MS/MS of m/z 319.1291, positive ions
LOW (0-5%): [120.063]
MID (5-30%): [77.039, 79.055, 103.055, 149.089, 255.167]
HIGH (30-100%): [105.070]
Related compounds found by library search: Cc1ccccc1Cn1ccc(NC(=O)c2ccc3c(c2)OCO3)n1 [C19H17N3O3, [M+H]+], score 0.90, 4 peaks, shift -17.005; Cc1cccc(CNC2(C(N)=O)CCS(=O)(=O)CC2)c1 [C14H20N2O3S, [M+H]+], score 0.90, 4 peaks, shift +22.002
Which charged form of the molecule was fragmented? [M+H]+
Neutral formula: C14H20F2N2O2S
Marker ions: 77.039 = phenyl
SMILES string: Cc1ccccc1CS(=O)(=O)N1CCN(CC(F)F)CC1
Instrument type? Bruker timsTOF Pro 2
Energy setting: stepped 20/40/60 eV
CCS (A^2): 168.4
